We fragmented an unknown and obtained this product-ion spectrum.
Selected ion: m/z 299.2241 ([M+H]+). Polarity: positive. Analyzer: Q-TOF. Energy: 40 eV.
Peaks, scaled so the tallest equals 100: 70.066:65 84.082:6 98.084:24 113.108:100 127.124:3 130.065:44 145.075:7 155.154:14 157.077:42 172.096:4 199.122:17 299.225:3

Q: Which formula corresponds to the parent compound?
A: C18H26N4
Q: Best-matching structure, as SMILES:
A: CC(CCN1CCN(C)CC1)Nc1ccnc2ccccc12
